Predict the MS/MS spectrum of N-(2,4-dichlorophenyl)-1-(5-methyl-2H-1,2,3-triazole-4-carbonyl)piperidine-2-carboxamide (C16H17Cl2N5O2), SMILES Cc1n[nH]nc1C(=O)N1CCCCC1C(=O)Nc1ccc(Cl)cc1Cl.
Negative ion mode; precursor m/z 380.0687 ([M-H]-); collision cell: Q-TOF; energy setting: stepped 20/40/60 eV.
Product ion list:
380.0684 5 C16H16Cl2N5O2-
219.0888 100 C10H11N4O2-
191.0825 6
163.0879 6
159.9726 60 C6H4Cl2N-
135.0563 3 C7H7N2O-
123.9959 6 C6H3ClN-
82.0302 3 C4H4NO-
